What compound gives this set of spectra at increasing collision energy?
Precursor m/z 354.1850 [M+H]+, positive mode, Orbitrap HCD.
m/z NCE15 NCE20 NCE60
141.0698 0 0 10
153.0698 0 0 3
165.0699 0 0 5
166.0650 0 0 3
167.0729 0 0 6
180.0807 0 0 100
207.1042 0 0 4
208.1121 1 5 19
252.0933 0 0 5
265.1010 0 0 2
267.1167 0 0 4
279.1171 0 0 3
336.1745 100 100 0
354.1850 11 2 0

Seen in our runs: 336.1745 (C25H22N+) tops the low-energy scan, 180.0807 (C13H10N+) tops the high-energy scan.
- Predicted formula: C25H23NO
- What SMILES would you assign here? c1ccc2cc(C(O)(c3ccc4ccccc4c3)C3CCCN3)ccc2c1
- Structure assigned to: (R)-DI-2-NAPHTHYLPROLINOL
